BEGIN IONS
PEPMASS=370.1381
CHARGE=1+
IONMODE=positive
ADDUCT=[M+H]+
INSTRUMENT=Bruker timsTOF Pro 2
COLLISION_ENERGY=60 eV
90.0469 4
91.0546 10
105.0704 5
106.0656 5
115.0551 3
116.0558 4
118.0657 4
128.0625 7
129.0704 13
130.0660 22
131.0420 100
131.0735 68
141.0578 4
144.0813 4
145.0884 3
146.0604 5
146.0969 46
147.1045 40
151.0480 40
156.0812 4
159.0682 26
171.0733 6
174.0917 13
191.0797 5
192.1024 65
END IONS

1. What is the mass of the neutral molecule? 369.1300
2. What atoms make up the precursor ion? C17H19F3N3O3+
3. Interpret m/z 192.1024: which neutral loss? C6H5F3N2O
4. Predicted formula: C17H18F3N3O3
5. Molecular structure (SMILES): c1(NC(=O)C(C)(C)n2cc(C)c(C(F)(F)F)n2)cccc(CC(=O)O)c1
